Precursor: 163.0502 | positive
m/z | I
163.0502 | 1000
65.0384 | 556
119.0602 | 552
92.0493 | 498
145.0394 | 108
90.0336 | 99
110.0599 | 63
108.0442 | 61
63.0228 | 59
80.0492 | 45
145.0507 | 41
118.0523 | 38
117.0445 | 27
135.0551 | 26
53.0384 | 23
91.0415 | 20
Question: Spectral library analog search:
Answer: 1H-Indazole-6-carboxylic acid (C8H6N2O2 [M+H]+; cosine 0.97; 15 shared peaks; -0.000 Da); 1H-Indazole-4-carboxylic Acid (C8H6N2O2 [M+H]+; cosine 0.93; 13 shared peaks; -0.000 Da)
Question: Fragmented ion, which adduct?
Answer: [M+H]+
Question: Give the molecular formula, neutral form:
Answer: C8H6N2O2
Question: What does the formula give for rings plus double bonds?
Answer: 7
Question: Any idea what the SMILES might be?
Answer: OC(=O)c1ccc2[nH]ncc2c1
Question: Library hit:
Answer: 1H-indazole-5-carboxylic Acid
Question: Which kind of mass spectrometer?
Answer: Orbitrap ID-X, MSn scans merged into one pseudo-MS2
Question: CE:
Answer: merged NCE 20/40/45/60
